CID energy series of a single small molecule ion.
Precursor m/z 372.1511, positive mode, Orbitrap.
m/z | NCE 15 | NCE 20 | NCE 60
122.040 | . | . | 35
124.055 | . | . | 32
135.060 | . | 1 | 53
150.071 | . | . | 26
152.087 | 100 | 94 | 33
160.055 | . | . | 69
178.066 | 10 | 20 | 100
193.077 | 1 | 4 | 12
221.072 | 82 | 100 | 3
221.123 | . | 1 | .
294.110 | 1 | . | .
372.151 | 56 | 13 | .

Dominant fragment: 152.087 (C9H11FN+) at low energy, 178.066 (C10H9FNO+) at high energy.
- What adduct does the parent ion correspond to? [M+H]+
- Identify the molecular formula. C20H19F2N3O2
- Inferred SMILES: O=C(NC1CCN(c2ccccc2F)C1=O)N1CCc2cc(F)ccc2C1
